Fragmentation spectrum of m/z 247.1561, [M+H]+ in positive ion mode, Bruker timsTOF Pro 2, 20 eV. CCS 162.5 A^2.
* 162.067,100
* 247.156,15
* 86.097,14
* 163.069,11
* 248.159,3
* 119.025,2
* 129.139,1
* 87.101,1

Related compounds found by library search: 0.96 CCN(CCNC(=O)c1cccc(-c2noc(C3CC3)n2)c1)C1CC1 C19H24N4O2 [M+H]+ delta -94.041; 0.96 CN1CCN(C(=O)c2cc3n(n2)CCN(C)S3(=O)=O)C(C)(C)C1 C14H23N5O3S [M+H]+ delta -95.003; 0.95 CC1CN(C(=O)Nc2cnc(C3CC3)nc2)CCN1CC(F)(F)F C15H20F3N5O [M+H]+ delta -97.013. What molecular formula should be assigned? C13H18N4O. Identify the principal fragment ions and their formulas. 162.067 C8H8N3O+, 86.097 C5H12N+. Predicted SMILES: CCN(CCNC(=O)c1cc(C#N)c[nH]1)C1CC1. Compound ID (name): 4-cyano-N-{2-[cyclopropyl(ethyl)amino]ethyl}-1H-pyrrole-2-carboxamide.
